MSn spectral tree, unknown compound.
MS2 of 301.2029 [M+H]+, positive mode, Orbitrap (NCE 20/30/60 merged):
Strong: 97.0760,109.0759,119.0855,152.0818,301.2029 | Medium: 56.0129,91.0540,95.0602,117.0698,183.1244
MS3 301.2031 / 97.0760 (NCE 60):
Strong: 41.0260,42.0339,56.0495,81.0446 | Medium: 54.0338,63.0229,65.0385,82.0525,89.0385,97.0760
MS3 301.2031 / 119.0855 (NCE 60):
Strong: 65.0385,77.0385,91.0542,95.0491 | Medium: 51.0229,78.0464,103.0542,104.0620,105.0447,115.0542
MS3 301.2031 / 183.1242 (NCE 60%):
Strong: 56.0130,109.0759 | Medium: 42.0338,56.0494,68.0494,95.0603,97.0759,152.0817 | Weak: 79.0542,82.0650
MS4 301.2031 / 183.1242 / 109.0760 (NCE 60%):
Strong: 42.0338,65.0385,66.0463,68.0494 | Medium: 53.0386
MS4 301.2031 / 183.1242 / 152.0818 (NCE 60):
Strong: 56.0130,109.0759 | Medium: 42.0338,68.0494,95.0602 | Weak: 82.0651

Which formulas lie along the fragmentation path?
C17H25N4O+, minus C12H16N2O gives C5H9N2+
C17H25N4O+, minus C8H14N4O gives C9H11+
C17H25N4O+, minus C9H10 gives C8H15N4O+, minus C2H6N2O gives C6H9N2+
C17H25N4O+, minus C9H10 gives C8H15N4O+, minus CH5N gives C7H10N3O+
{"formula": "C17H24N4O", "smiles": "Cc1ccc(C(C)N(C)C(=O)NCc2cc(C)nn2C)cc1"}
